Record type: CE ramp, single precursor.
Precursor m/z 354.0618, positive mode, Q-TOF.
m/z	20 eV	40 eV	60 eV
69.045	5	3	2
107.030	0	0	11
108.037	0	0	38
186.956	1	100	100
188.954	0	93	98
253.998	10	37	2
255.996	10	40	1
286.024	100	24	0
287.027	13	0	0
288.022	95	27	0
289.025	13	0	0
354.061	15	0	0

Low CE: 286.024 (C12H14BrFNO+) most intense. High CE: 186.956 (C7H5BrF+) most intense.
{"adduct": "[M+H]+", "fragments": "286.024 C12H14BrFNO+, 253.998 C11H10BrFN+, 186.956 C7H5BrF+, 108.037 C7H5F+, 107.030 C7H4F+", "formula": "C15H17BrFN3O", "name": "2-[(2S,4R)-1-[(2-bromo-3-fluorophenyl)methyl]-4-methoxypyrrolidin-2-yl]-1H-imidazole", "smiles": "COC1CC(c2ncc[nH]2)N(Cc2cccc(F)c2Br)C1"}
